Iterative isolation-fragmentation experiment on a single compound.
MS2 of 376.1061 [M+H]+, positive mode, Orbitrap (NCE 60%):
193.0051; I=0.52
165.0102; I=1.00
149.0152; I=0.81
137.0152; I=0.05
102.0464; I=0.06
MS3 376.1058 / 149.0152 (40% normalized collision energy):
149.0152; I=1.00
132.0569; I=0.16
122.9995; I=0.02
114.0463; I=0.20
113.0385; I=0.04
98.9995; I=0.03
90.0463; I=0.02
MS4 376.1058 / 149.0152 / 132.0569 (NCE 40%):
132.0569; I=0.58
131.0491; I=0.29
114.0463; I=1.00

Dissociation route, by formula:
C18H19ClN3O4+, minus C9H13N3O4 gives C9H6Cl+
{"formula": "C18H18ClN3O4", "smiles": "COC1CC(c2nnc(C)o2)N(C(=O)C2=Cc3cc(Cl)ccc3OC2)C1", "name": "2-[(2R,4R)-1-(6-chloro-2H-chromene-3-carbonyl)-4-methoxypyrrolidin-2-yl]-5-methyl-1,3,4-oxadiazole"}
